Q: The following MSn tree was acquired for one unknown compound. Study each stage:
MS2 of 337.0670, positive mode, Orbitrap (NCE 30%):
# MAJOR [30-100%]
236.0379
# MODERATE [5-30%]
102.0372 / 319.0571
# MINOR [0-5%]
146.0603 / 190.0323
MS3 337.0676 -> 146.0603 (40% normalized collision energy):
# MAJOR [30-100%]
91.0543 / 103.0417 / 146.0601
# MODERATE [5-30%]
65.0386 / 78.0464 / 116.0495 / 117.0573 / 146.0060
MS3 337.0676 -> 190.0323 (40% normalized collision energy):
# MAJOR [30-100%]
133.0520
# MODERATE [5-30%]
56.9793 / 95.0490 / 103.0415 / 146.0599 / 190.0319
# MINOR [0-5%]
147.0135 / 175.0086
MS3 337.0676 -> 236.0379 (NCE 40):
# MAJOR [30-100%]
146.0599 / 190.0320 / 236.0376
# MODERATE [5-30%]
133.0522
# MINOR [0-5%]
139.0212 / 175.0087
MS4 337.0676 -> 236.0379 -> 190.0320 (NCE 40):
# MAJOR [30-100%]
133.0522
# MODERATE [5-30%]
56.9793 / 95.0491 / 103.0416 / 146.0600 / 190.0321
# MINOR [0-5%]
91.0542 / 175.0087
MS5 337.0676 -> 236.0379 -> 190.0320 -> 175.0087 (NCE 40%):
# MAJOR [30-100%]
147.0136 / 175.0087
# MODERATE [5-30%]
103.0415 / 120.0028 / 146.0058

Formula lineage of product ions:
C15H17N2O3S2+ -(C5H9NO2S)-> C10H8NOS+
- Ionization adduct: [M+H]+
- What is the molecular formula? C15H16N2O3S2
- Annotation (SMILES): COc1ccc(-c2nc(C(=O)N3CC[S+]([O-])CC3)cs2)cc1
